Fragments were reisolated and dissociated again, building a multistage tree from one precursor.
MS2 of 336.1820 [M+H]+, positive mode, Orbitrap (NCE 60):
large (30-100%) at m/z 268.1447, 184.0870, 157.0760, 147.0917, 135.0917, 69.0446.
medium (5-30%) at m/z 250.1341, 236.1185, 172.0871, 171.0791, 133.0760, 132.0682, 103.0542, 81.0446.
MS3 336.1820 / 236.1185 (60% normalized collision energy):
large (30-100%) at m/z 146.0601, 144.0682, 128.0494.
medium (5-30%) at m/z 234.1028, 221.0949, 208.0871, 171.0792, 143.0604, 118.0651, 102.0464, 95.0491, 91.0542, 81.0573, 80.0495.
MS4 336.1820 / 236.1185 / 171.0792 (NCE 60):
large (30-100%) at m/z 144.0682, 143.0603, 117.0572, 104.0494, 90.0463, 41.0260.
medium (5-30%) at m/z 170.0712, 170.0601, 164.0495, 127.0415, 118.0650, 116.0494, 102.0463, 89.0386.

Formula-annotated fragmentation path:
C19H22N5O+, minus C4H8N2O gives C15H14N3+, minus C5H5 gives C10H9N3+
Based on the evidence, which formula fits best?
C19H21N5O
Connectivity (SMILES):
OC(c1ncc[nH]1)C1CCN(c2cnc(-c3ccccc3)cn2)CC1
